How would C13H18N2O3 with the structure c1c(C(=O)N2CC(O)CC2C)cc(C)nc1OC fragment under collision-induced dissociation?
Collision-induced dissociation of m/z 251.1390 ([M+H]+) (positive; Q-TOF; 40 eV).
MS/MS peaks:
123.068 999
209.092 510
251.139 486
90.034 459
152.071 379
109.053 315
92.050 267
191.082 217
159.055 203
118.029 202
120.045 175
122.060 173
137.047 159
177.066 144
136.040 140
100.076 133
150.055 119
219.114 103
108.045 103
80.049 102
Ion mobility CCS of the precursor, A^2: 160.8
